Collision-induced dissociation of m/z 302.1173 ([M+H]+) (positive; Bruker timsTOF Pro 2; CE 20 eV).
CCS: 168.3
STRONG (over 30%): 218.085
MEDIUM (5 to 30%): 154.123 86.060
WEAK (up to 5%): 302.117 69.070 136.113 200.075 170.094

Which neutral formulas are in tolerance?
C12H19N3O4S (+1.3 ppm), C12H22ClF2NOS (+7.2 ppm), C16H11N7 (+8.1 ppm); 44 CHNOPSFCl formulas within 10 ppm
What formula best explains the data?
C12H19N3O4S
Top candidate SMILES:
Cc1noc(C2CC(O)CN2S(=O)(=O)CCC2CC2)n1
